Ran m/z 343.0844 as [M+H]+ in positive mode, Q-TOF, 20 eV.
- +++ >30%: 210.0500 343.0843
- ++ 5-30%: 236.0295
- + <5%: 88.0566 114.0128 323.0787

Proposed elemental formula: C14H13F3N4OS. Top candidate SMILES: O=C(Nc1nnc(Cc2ccccc2F)s1)NC1(C(F)F)CC1. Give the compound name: 3-[1-(difluoromethyl)cyclopropyl]-1-{5-[(2-fluorophenyl)methyl]-1,3,4-thiadiazol-2-yl}urea.
